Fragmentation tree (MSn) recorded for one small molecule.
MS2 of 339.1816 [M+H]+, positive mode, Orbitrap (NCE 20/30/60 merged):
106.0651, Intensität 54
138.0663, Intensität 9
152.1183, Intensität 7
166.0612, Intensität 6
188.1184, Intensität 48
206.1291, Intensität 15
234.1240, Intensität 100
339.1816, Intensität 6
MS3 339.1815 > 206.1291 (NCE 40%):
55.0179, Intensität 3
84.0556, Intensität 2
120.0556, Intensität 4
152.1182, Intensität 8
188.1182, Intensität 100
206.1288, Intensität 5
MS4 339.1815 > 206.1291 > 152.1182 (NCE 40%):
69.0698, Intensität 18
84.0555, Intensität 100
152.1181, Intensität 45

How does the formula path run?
C19H23N4O2+ -(C8H7NO)-> C11H16N3O+ -(C3H2O)-> C8H14N3+
{"formula": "C19H22N4O2", "name": "N-(5-cyclopentyl-1H-pyrazol-3-yl)-5-oxo-1-phenylpyrrolidine-3-carboxamide", "smiles": "c1c(NC(=O)C2CC(=O)N(c3ccccc3)C2)n[nH]c1C1CCCC1"}
